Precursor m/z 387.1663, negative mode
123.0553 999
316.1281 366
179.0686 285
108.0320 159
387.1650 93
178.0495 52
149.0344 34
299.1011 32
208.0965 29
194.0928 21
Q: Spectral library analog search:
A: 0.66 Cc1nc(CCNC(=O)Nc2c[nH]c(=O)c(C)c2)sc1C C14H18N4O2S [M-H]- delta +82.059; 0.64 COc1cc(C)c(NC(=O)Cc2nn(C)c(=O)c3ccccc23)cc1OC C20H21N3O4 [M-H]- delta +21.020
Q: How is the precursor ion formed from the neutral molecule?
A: [M-H]-
Q: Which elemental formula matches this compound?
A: C19H24N4O5
Q: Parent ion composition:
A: C19H23N4O5-
Q: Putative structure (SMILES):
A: C(=O)(COc1ccc(NC(=O)NCC)cn1)NCc1cc(OC)cc(OC)c1
Q: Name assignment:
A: N-[(3,5-DIMETHOXYPHENYL)METHYL]-2-({5-[(ETHYLCARBAMOYL)AMINO]PYRIDIN-2-YL}OXY)ACETAMIDE
Q: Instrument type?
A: Orbitrap ID-X
Q: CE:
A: NCE 20
